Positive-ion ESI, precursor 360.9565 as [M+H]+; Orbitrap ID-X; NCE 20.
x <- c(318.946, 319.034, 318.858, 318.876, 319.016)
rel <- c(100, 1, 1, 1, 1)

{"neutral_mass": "359.9495", "formula": "C12H9IO5", "name": "7-hydroxy-8-iodo-2-methyl-4-oxo-4H-chromen-5-yl acetate", "smiles": "c1(C)cc(=O)c2c(OC(C)=O)cc(O)c(I)c2o1"}
